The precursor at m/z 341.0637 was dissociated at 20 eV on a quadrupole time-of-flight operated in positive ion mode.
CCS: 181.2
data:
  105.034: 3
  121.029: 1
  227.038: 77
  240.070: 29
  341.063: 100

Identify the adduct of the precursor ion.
[M+H]+
Uncharged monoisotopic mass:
340.0551
Chemical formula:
C14H16N2O4S2
Do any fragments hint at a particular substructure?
105.034 = benzoyl
Rings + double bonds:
8
Proposed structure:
CN(C(=O)c1ccc(S(=O)(=O)CCOC)cc1)c1nccs1
